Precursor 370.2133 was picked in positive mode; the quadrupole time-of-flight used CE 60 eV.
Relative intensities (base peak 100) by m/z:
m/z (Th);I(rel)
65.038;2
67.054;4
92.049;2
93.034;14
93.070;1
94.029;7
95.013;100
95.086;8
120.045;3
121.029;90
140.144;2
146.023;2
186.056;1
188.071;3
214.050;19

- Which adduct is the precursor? [M+H]+
- what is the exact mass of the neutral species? 369.2052
- For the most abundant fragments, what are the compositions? 214.050 C12H8NO3+; 95.086 C7H11+; 95.013 C5H3O2+; 94.029 C5H4NO+; 67.054 C5H7+
- Name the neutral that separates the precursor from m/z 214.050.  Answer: C9H20N2
- Give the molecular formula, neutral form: C21H27N3O3
- What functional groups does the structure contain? amide, tertiary amine, benzene ring, furan
- Report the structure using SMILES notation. CN(C)CC1(CNC(=O)c2ccc(NC(=O)c3ccco3)cc2)CCCC1
